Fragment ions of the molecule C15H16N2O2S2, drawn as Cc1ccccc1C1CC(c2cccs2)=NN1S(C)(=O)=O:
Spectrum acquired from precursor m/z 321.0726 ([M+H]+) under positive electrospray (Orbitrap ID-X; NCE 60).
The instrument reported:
151.0324 [100%] / 110.0058 [36%] / 241.0797 [23%] / 210.0500 [19%] / 211.0579 [13%] / 178.0778 [11%] / 117.0572 [8%] / 124.0215 [8%] / 97.0106 [5%] / 212.9572 [4%] / 109.0106 [4%]
